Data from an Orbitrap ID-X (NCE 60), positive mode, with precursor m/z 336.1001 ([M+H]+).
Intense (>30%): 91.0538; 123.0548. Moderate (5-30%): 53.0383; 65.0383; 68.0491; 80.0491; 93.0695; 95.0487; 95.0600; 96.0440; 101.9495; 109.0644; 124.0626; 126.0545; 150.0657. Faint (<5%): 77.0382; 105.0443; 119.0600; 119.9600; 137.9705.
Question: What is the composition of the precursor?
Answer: C15H18N3O4S+
Question: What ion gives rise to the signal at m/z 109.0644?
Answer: C7H9O+
Question: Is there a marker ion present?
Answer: 77.0382 = phenyl
Question: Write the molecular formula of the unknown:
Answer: C15H17N3O4S
Question: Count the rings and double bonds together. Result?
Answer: 9
Question: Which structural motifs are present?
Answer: methoxy, sulfonamide, benzene ring, pyrimidine
Question: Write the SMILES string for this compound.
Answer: COc1ccc(C)cc1S(=O)(=O)N1CCc2nc[nH]c(=O)c2C1
Question: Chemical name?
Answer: 6-(2-methoxy-5-methylbenzenesulfonyl)-3H,4H,5H,6H,7H,8H-pyrido[4,3-d]pyrimidin-4-one
